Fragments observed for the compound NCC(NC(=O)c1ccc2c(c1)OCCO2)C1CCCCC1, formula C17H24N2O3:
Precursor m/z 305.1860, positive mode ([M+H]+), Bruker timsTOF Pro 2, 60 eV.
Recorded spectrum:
77.040 [8]
79.018 [5]
79.055 [9]
107.013 [100]
135.044 [70]
137.060 [3]
162.055 [3]
163.040 [87]
